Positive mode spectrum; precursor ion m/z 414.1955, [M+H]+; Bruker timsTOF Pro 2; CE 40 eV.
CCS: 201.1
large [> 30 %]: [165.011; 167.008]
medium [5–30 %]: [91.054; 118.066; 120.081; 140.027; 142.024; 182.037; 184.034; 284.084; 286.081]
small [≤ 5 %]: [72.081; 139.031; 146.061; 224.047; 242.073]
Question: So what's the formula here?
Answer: C23H28ClN3O2
Question: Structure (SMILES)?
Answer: CC(=O)NC(CC(=O)NCC(c1ccccc1)N1CCCC1)c1ccc(Cl)cc1
